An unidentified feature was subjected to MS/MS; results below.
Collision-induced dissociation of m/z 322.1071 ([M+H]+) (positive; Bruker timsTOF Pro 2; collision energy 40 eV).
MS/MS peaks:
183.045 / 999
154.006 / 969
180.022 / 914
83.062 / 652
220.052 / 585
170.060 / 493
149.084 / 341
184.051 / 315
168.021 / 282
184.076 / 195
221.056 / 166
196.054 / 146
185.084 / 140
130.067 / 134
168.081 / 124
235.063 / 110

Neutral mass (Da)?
321.0993
Determine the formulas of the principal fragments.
180.022 C9H7ClNO+; 168.021 C8H7ClNO+; 154.006 C7H5ClNO+
What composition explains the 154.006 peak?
C7H5ClNO+
From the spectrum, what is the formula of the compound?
C14H16ClN5O2
Double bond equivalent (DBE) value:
9
Can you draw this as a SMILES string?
CC1CN(Cc2cn(CC(N)=O)nn2)c2cccc(Cl)c2O1
